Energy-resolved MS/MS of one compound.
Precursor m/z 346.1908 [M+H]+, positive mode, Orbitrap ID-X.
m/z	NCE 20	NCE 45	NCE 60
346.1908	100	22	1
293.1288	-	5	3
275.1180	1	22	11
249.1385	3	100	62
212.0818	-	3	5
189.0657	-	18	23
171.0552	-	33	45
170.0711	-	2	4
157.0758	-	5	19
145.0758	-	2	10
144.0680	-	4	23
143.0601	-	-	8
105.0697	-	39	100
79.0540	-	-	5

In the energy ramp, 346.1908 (C22H24N3O+) starts as the base peak and 105.0697 (C8H9+) ends as it.
FRAGMENTS	275.1180 C18H15N2O+, 249.1385 C17H17N2+, 171.0552 C10H7N2O+, 157.0758 C10H9N2+, 145.0758 C9H9N2+, 144.0680 C9H8N2+, 105.0697 C8H9+
FORMULA	C22H23N3O
SMILES	c1(-c2cc(C(=O)NCC3CC3)n(Cc3ccccc3C)c2)ccncc1
NAME	N-(CYCLOPROPYLMETHYL)-1-[(2-METHYLPHENYL)METHYL]-4-(PYRIDIN-4-YL)-1H-PYRROLE-2-CARBOXAMIDE
